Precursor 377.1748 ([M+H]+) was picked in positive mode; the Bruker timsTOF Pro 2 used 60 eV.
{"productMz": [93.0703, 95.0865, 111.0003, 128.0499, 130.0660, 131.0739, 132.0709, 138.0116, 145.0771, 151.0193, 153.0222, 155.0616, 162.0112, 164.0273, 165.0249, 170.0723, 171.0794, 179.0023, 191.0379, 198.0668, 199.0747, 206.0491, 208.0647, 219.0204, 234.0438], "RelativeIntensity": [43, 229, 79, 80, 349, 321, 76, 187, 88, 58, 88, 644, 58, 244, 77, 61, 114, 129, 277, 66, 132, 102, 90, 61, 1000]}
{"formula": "C19H25ClN4O2", "smiles": "C1CC(N(C)C(=O)Nc2nn(-c3ccccc3Cl)cc2C)CCC1CO"}
